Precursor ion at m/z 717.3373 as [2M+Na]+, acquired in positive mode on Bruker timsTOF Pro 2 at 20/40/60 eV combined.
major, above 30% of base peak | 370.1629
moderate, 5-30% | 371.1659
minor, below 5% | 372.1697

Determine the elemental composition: C19H25NO5
